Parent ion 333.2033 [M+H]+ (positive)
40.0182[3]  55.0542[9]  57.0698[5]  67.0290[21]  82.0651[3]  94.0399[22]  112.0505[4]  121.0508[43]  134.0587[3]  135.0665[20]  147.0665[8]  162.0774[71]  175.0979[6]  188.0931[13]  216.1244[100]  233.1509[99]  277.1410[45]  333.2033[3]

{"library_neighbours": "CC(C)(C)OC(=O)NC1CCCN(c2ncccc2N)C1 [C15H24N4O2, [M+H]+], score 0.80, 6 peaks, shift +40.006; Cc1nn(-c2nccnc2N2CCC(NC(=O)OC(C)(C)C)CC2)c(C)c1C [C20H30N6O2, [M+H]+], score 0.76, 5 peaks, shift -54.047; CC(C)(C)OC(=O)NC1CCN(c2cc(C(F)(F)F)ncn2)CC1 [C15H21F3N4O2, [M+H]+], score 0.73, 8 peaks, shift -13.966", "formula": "C16H24N6O2", "fragments": "233.1509 C11H17N6+; 216.1244 C11H14N5+; 162.0774 C7H8N5+", "diagnostic_ions": "57.0698 = butyl cation", "smiles": "Cc1nnc2c(N3CCC(NC(=O)OC(C)(C)C)CC3)nccn12", "instrument": "Orbitrap ID-X, MSn scans merged into one pseudo-MS2", "collision_energy": "stepped or merged NCE 15/20/40/60"}
